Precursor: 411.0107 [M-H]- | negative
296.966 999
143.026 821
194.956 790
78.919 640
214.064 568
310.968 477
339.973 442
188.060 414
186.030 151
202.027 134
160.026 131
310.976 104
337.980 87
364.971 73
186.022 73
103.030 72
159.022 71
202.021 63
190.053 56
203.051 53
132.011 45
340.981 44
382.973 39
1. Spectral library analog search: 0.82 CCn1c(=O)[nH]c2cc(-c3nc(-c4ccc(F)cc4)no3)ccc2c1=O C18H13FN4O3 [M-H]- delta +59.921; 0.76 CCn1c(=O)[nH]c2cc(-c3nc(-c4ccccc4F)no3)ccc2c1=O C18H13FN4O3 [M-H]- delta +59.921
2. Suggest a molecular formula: C18H13BrN4O3
3. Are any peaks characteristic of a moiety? 78.919 = bromide
4. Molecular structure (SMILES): CCn1c(=O)[nH]c2cc(-c3nc(-c4ccc(Br)cc4)no3)ccc2c1=O
5. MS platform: Bruker timsTOF Pro 2
6. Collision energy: 60 eV
7. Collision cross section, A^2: 192.9
